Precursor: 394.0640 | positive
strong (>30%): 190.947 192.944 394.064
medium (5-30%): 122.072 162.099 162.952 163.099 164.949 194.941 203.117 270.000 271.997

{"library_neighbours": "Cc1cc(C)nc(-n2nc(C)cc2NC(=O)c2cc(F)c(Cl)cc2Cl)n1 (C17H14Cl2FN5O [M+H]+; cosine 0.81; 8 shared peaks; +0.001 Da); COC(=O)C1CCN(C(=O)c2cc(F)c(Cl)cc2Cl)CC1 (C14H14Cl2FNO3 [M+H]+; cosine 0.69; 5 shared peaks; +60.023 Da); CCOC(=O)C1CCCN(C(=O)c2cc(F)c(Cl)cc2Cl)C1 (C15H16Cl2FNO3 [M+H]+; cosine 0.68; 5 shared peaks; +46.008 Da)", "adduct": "[M+H]+", "formula": "C17H14Cl2FN5O", "fragments": "270.000 C11H7Cl2FN3+, 190.947 C7H2Cl2FO+, 162.952 C6H2Cl2F+", "smiles": "Cc1cc(-n2nc(C)cc2NC(=O)c2cc(F)c(Cl)cc2Cl)nc(C)n1", "instrument": "Bruker timsTOF Pro 2", "collision_energy": "stepped 20/40/60 eV", "ccs": "192.1"}
